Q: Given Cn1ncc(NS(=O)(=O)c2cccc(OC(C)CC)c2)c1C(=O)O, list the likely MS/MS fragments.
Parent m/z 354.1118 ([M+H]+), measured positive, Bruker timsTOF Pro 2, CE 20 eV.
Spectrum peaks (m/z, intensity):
96.056 / 221 "C4H6N3+"
97.064 / 84
123.043 / 26
124.051 / 435 "C5H6N3O+"
141.000 / 75 "C6H5O2S+"
141.054 / 1000
159.012 / 96 "C6H7O3S+"
197.064 / 65 "C10H13O2S+"
197.116 / 34
215.074 / 124 "C10H15O3S+"
216.077 / 236
254.060 / 131 "C10H12N3O3S+"
280.039 / 889 "C11H10N3O4S+"
298.050 / 379 "C11H12N3O5S+"
310.123 / 151 "C14H20N3O3S+"
354.112 / 386 "C15H20N3O5S+"
Collision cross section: 189.4
